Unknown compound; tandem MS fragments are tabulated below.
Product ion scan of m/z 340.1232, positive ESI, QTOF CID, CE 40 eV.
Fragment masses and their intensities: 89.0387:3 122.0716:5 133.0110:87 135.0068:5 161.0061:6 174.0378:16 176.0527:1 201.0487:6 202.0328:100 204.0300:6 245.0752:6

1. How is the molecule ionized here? [M+H]+
2. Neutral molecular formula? C17H17N5OS
3. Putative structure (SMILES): c1ccnc(NCCNC(=O)c2sc(C)nc2-c2ccccc2)n1
4. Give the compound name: 2-methyl-4-phenyl-N-{2-[(pyrimidin-2-yl)amino]ethyl}-1,3-thiazole-5-carboxamide
